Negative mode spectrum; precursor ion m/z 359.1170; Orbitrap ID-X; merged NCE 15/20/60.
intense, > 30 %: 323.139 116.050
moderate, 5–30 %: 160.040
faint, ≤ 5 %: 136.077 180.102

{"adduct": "[M+Cl]-", "candidate_formulas": "C19H20N2O3 (+0.6 ppm), C7H20F4N8S (+2.5 ppm), C11H24N4O5S (+2.6 ppm), C14H21ClN6O (+3.3 ppm); 21 CHNOPSFCl formulas within 5 ppm", "formula": "C19H20N2O3", "neutral_losses": "ClH (hydrogen chloride) to 323.139", "class": "Indoles and derivatives / Indolecarboxylic acids and derivatives", "name": "dolasetron", "smiles": "O=C(OC1CC2CC3CC(C1)N2CC3=O)c1c[nH]c2ccccc12"}
